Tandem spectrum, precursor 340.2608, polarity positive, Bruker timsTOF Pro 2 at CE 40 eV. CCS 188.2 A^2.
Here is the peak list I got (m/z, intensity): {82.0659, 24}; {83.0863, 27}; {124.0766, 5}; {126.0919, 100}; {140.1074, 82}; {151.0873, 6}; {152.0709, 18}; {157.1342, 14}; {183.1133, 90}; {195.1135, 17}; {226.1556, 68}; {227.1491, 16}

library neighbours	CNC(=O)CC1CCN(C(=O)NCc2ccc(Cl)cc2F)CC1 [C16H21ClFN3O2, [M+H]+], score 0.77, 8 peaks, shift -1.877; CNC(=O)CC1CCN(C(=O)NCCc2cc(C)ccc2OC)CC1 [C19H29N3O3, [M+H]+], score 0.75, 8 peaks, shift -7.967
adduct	[M+H]+
formula	C18H33N3O3
smiles	CNC(=O)CC1CCN(C(=O)NCCOC2CCCCC2C)CC1
